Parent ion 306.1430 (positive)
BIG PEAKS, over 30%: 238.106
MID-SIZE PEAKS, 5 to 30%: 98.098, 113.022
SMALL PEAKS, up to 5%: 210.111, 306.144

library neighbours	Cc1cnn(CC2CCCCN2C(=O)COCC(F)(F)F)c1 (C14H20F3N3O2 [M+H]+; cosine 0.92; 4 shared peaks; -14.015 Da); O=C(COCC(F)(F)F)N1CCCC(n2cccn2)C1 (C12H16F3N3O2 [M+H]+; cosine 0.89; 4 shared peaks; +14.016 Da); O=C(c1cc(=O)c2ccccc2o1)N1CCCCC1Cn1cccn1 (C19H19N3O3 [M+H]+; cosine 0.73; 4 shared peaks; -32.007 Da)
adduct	[M+H]+
formula	C13H18F3N3O2
precursor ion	C13H19F3N3O2+
fragments	238.106 C10H15F3NO2+; 210.111 C9H15F3NO+; 113.022 C3H4F3O+; 98.098 C6H12N+
smiles	O=C(COCC(F)(F)F)N1CCCCC1Cn1cccn1
instrument	Bruker timsTOF Pro 2
collision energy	stepped 20/40/60 eV
ccs	161.3
